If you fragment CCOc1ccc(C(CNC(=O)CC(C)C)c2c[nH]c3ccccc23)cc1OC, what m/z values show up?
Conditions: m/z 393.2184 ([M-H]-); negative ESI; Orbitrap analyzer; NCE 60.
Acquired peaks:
41.9979	109	CNO-
100.0759	143	C5H10NO-
207.0672	102
208.0751	38	C14H10NO-
234.0544	29
235.0619	999
236.0697	290
250.0853	307	C16H12NO2-
